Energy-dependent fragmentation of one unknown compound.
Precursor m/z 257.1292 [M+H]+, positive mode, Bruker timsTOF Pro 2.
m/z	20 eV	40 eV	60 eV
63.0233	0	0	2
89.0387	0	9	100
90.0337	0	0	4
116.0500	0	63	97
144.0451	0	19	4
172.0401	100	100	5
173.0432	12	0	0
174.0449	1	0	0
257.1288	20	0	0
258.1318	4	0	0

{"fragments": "172.0401 C10H6NO2+; 144.0451 C9H6NO+; 116.0500 C8H6N+", "formula": "C15H16N2O2", "smiles": "O=C(c1cccc2ccc(O)nc12)N1CCCCC1", "name": "8-(piperidine-1-carbonyl)quinolin-2-ol"}
